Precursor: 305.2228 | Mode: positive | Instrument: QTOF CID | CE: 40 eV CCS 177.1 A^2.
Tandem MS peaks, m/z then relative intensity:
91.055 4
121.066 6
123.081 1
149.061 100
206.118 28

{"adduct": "[M+H]+", "formula": "C18H28N2O2", "smiles": "COc1cc(C(=O)NCCCN2CCCCC2C)ccc1C"}
